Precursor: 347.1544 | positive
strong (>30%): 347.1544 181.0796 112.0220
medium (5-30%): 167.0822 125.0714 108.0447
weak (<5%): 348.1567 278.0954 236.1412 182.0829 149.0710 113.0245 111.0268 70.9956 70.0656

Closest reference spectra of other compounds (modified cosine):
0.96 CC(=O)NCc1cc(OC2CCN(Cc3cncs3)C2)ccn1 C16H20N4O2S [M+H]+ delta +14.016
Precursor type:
[M+H]+
Formulas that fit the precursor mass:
C15H29Cl2FO3 (-1.9 ppm), C17H22N4O2S (+2.2 ppm), C16H27ClN2O2S (-3.0 ppm), C16H24ClF5 (-4.5 ppm); 68 CHNOPSFCl formulas within 10 ppm
Formula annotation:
C17H22N4O2S
Which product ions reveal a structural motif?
70.0656 = pyrrolinium (proline/pyrrolidine immonium)
Assigned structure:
N1(Cc2cnc(C)s2)CCC(Oc2ccnc(CNC(C)=O)c2)C1
Instrument:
Bruker timsTOF Pro 2
CE:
stepped 20/40/60 eV
CCS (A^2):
174.4
